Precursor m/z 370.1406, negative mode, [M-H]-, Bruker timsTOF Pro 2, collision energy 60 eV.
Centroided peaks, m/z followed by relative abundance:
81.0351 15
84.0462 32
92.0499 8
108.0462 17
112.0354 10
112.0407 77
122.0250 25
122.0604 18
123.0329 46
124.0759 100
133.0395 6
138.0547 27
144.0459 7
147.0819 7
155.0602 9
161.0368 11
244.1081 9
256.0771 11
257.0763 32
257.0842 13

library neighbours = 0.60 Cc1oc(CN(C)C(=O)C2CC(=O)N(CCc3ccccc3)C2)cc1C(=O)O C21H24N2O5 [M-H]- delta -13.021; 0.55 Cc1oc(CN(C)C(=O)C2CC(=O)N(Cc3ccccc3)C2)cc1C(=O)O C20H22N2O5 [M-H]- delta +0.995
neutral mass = 371.1481
formula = C19H21N3O5
fragments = 124.0759 C7H10NO-; 123.0329 C6H5NO2-; 112.0407 C5H6NO2-
smiles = Cc1oc(CN(C)C(=O)C2CC(=O)N(Cc3ccccn3)C2)cc1C(=O)O
